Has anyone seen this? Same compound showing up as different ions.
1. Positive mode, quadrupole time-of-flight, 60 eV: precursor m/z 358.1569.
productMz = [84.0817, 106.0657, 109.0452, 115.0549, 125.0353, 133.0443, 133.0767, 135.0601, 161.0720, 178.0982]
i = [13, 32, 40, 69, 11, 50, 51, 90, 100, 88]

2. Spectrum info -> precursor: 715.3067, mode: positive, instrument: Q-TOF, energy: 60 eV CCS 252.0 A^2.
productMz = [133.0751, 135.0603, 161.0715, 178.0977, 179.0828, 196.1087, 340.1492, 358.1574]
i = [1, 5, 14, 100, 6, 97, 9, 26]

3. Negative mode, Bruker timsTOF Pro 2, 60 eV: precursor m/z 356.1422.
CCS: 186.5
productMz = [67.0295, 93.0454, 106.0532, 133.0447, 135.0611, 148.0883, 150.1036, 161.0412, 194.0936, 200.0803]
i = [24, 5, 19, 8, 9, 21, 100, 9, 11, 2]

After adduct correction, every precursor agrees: 357.1496 from 358.1569 as [M+H]+; 357.1497 from 715.3067 as [2M+H]+; 357.1495 from 356.1422 as [M-H]-.
So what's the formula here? C19H20FN3O3
Can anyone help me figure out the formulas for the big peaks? from the [2M+H]+ precursor, 178.0977 C9H12N3O+, 135.0603 C9H8F+
Structure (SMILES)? C1(c2[nH]ncc2C(=O)O)CCCCN1C(=O)CC=Cc1cccc(F)c1
